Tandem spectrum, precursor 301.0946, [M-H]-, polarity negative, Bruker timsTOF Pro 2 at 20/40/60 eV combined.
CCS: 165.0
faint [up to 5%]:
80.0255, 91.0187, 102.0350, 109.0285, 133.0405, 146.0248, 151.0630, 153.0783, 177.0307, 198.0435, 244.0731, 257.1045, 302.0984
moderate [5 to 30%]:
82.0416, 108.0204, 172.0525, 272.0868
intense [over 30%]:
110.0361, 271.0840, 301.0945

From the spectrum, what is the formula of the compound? C14H14N4O4. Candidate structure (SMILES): O=C(c1cccc2c1OCO2)N1CCOCC1c1nc[nH]n1.
